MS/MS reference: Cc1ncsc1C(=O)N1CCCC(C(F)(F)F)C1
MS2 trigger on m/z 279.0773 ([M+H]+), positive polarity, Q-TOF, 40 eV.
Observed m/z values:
70.9951	22
73.0453	3
77.0198	18
77.0386	3
95.0104	2
97.0450	42
98.0062	27
100.0218	7
101.0056	7
117.0513	46
126.0011	100
127.9966	5
128.0166	3
137.0574	16
138.0552	5
152.0685	16
154.0839	24
180.0636	19
218.0792	3
279.0775	47
Ion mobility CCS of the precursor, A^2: 156.7
